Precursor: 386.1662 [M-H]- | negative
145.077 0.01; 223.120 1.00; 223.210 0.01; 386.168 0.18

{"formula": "C19H25N5O2S", "rdbe": "10", "groups": "tertiary amine; urea; benzene ring; piperidine; morpholine", "smiles": "Cc1cc(C)cc(-c2nnc(NC(=O)N3CCC4OCCN(C)C4C3)s2)c1", "instrument": "Bruker timsTOF Pro 2", "collision_energy": "40 eV", "ccs": "206.5"}
